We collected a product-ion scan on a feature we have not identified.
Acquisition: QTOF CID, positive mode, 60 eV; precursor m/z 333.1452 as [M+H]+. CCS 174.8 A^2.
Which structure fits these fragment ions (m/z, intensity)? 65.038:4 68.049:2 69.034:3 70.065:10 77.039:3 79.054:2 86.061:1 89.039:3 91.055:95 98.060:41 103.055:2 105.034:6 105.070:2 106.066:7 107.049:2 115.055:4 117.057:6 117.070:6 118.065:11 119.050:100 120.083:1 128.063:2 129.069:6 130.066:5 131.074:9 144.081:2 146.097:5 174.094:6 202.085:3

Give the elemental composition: C17H20N2O5
Which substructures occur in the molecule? carboxylic acid, amide, lactam, benzene ring, morpholine
Report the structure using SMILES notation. O=C(O)C1COCCN1C(=O)c1cccc(CN2CCCC2=O)c1
